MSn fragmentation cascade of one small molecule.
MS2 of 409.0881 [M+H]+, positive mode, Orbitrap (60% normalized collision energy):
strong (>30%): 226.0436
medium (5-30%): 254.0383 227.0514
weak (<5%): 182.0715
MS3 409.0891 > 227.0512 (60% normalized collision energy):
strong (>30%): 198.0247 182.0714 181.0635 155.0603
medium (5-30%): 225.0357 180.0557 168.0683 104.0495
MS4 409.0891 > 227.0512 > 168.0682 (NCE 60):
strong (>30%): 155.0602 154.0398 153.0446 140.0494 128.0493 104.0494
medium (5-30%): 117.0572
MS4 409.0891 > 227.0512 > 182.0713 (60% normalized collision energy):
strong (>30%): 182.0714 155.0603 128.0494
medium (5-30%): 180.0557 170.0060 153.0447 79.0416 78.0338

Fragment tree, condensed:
C21H18ClN4OS+ -(C9H9ClNO)-> C12H9N3S+ -(CHNS)-> C11H8N2+
C21H18ClN4OS+ -(C9H9ClNO)-> C12H9N3S+ -(CHS)-> C11H8N3+
What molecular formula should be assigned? C21H17ClN4OS
Which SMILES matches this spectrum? Nc1c(C(=O)NCCc2ccc(Cl)cc2)sc2nc(-c3ccncc3)ccc12
